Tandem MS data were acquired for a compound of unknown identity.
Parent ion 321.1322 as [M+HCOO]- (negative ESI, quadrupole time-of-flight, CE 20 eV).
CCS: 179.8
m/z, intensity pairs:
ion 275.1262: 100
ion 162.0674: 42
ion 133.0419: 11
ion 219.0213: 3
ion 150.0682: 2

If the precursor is [M+HCOO]-, then M = 321.1322 - 44.9982 = 276.1340 Da.
Within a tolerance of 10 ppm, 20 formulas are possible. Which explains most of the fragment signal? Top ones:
C12H16N6O2 +1.9 ppm, 98%
C16H20O4 -7.8 ppm, 91%
C13H25O2PS +9.8 ppm, 98%
Tied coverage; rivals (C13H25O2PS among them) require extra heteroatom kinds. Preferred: C12H16N6O2, +1.9 ppm, RDBE 8.
So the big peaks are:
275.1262 C12H15N6O2-, loss of formic acid from the adduct (CH2O2)
162.0674 C8H8N3O-, loss of C5H9N3O3
133.0419 C7H5N2O-, loss of C6H12N4O3
Substructures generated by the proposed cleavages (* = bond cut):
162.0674 *CNC(=O)NCc1ccncc1
133.0419 *C(=O)NCc1ccncc1
Pretty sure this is n1oc(CNC(=O)NCc2ccncc2)nc1N(C)C - formula checks out as C12H16N6O2.
